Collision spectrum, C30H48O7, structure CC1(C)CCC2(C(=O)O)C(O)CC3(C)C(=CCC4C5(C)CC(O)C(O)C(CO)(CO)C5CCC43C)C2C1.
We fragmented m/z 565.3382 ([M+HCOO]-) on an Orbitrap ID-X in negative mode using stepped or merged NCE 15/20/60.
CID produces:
[363.2695, 6][C26H35O-]  [375.2694, 17]  [377.2851, 14][C27H37O-]  [379.3008, 29][C27H39O-]  [391.3011, 72]  [407.2961, 20][C28H39O2-]  [409.3116, 13][C28H41O2-]  [519.3327, 100][C30H47O7-]
